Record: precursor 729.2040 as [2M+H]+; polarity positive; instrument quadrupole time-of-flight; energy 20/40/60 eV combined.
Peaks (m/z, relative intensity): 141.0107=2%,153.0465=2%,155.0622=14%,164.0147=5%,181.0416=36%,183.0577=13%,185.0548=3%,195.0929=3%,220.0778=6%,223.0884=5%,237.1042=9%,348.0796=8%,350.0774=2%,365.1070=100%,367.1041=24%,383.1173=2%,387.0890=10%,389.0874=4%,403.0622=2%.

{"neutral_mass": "364.0990", "formula": "C18H18ClFN2O3", "rdbe": "10", "smiles": "CC(C)C(Oc1ccc(Cl)cc1)C(=O)Nc1ccc(F)c(C(N)=O)c1"}
